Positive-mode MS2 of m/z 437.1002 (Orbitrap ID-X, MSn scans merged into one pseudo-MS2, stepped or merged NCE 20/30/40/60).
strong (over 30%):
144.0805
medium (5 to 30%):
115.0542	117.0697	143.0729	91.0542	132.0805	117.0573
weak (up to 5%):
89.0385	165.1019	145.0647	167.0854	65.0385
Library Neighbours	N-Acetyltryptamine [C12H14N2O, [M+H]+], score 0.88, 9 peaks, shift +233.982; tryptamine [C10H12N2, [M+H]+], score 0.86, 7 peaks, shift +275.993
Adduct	[M+H]+
Formula	C20H21FN2O4S2
Rdbe	11
Smiles	O=S1(=O)CC(NCCc2c[nH]c3ccccc23)C(S(=O)(=O)c2ccc(F)cc2)C1
